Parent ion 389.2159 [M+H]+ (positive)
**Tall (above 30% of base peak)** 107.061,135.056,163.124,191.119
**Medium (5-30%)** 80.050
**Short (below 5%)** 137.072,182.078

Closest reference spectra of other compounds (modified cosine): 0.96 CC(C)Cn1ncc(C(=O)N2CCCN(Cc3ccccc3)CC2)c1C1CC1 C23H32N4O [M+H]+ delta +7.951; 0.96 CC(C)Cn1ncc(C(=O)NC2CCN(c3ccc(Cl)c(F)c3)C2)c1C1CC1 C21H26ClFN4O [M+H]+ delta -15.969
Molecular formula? C21H26F2N4O
Exercise: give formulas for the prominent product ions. 191.119 C11H15N2O+, 163.124 C10H15N2+, 135.056 C7H7N2O+
SMILES: CC(C)Cn1ncc(C(=O)NC2CCN(c3ccc(F)cc3F)C2)c1C1CC1
MS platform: Bruker timsTOF Pro 2
Collision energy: 40 eV
Collision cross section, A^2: 196.9
